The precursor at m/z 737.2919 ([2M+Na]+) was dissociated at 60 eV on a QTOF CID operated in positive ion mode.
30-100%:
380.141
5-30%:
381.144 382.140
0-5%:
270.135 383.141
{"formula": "C19H23N3O2S"}
